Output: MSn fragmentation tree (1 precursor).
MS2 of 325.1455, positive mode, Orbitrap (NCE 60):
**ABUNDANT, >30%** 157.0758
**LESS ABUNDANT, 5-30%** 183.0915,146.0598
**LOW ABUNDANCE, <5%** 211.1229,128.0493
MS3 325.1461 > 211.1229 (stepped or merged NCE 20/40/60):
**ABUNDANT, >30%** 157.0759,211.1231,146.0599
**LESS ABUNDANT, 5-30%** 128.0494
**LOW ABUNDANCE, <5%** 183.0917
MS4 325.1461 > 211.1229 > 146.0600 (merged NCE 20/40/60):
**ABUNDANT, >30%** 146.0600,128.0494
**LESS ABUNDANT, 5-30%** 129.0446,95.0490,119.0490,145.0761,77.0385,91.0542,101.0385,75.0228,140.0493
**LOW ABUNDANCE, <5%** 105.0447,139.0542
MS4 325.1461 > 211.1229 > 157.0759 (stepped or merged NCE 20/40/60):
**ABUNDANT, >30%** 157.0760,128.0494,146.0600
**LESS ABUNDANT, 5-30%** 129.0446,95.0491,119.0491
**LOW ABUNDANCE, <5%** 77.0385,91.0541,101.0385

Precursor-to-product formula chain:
C18H18FN4O+ -(C4H3FN2O)-> C14H15N2+ -(C4H6)-> C10H9N2+
adduct	[M+H]+
formula	C18H17FN4O
smiles	Fc1cnc(OC2CCN(c3ccc4ccccc4n3)CC2)nc1
